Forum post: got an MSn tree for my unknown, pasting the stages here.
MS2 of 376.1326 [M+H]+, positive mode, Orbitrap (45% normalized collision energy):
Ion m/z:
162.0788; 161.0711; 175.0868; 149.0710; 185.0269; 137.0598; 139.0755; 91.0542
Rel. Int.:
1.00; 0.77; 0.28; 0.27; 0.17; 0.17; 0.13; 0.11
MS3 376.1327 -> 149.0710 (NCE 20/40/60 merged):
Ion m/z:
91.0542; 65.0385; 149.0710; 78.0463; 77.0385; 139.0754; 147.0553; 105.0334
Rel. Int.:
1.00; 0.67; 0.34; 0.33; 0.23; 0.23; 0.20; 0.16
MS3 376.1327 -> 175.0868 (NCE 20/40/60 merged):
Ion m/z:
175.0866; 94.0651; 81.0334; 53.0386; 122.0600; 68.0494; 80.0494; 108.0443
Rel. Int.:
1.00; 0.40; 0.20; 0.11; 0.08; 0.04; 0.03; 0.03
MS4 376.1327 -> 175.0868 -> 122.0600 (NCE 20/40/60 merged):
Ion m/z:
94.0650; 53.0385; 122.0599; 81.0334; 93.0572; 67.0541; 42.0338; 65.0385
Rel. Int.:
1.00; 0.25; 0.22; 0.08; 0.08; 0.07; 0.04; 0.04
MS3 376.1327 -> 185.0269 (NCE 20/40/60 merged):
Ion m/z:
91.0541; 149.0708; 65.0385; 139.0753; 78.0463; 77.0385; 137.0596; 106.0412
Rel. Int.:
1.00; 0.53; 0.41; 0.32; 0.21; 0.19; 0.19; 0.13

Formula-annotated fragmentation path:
C18H22N3O4S+ -(C10H13NO3S)-> C8H9N2O+
C18H22N3O4S+ -(C8H11NO3S)-> C10H11N2O+ -(C3H3N)-> C7H8NO+
C18H22N3O4S+ -(C10H13N3O)-> C8H9O3S+
1. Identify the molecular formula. C18H21N3O4S
2. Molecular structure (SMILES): COc1ccc(S(=O)(=O)NCCc2nc(-c3ccco3)cn2C)c(C)c1
